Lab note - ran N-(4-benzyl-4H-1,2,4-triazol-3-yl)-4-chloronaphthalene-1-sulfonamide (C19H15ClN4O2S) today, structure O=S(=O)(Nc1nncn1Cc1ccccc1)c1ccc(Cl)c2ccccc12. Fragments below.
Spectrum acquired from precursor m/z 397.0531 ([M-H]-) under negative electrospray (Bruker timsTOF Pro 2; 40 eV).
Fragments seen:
161.0167 70
165.0457 5
177.0114 8
201.0231 100
206.0591 4
224.9779 41
241.0289 65
242.0359 84
264.9837 33
304.9923 2
397.0531 19
CCS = 202.9
